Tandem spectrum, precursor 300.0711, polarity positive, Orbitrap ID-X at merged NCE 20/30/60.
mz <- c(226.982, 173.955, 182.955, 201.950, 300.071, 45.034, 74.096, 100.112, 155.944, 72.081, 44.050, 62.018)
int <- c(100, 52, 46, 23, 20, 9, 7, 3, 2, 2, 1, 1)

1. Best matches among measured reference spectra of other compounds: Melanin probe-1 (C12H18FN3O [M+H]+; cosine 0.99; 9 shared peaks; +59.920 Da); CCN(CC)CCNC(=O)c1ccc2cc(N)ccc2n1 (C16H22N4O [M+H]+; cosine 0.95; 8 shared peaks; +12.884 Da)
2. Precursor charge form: [M+H]+
3. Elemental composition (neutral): C12H18BrN3O
4. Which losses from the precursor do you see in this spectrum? C4H11N (diethylamine) to 226.982
5. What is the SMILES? CCN(CC)CCNC(=O)c1ccc(Br)cn1
6. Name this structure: 5-bromo-N-(2-(diethylamino)ethyl)picolinamide
